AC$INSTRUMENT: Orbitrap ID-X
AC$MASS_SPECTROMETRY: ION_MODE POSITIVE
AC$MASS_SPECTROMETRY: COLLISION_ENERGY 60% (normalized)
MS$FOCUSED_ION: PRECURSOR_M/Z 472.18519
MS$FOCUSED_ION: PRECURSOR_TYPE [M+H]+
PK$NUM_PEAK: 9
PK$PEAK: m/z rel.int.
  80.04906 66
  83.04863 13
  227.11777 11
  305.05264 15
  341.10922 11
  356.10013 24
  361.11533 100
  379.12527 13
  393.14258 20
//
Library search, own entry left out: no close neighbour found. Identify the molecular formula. C25H24F3N3O3. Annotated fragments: 393.14258 C20H20F3N2O3+; 361.11533 C19H16F3N2O2+; 356.10013 C19H13F3N3O+; 83.04863 C5H7O+; 80.04906 C5H6N+. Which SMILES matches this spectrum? COC(=O)C1=C(N)N(c2cccc(C(F)(F)F)c2)C2=C(C(=O)CC(C)(C)C2)C1c1cccnc1.
